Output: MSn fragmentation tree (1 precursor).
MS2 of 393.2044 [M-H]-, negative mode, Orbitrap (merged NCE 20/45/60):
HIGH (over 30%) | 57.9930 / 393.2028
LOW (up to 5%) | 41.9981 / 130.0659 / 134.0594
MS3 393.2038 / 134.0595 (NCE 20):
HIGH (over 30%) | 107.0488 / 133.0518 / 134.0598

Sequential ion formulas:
C21H25N6O2-, minus C15H19N2O2 gives C6H6N4-
Based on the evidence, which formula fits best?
C21H26N6O2
Compound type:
Indoles and derivatives / N-alkylindoles
Structure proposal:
c1ccc2c(CNCC3CCN(c4ncc(C(=O)NO)cn4)CC3)cn(C)c2c1
Which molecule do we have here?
Quisinostat
